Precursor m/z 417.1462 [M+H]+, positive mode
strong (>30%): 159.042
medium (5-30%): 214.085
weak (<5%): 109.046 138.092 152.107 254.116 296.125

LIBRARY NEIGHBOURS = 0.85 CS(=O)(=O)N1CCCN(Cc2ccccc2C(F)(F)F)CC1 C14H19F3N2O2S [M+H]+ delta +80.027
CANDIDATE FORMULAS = C19H23F3N2O3S (+1.9 ppm), C30H18F2 (+3.0 ppm), C27H25ClS (+5.7 ppm), C11H22F6N6O2S (-9.6 ppm); 191 CHNOPSFCl formulas within 10 ppm
FORMULA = C19H23F3N2O3S
SMILES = O=C1CCC2CN(S(=O)(=O)Cc3cccc(C(F)(F)F)c3)CCC2N1C1CC1
NAME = 1-cyclopropyl-6-{[3-(trifluoromethyl)phenyl]methanesulfonyl}-decahydro-1,6-naphthyridin-2-one
INSTRUMENT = Bruker timsTOF Pro 2
COLLISION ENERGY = 40 eV
CCS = 191.2
